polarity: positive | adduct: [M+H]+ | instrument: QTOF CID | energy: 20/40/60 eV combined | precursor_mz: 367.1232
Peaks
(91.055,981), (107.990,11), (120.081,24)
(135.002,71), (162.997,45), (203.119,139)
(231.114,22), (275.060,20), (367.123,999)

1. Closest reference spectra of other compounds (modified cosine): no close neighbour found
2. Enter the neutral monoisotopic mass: 366.1150
3. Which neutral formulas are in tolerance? C14H21F3N4S2 (-0.1 ppm), C14H21F2N2O5P (+0.8 ppm), C17H12F2N8 (+1.7 ppm), C19H18N4O2S (+2.4 ppm); 123 CHNOPSFCl formulas within 10 ppm
4. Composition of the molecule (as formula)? C19H18N4O2S
5. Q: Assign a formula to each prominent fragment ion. 203.119 C12H15N2O+, 135.002 C6H3N2S+, 91.055 C7H7+
6. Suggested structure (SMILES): CN(C(=O)c1nc2cccnc2s1)C1CCN(Cc2ccccc2)C1=O
7. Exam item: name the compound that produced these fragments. N-(1-benzyl-2-oxopyrrolidin-3-yl)-N-methyl-[1,3]thiazolo[5,4-b]pyridine-2-carboxamide
